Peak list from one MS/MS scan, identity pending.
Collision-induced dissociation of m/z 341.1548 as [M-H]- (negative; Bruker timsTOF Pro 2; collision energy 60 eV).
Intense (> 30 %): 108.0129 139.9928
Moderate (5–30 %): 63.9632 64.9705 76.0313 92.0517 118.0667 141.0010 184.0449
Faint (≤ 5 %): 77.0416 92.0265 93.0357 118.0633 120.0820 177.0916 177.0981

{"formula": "C16H26N2O4S", "smiles": "CCNS(=O)(=O)c1ccc(C(=O)NCC(O)CC(C)(C)C)cc1"}
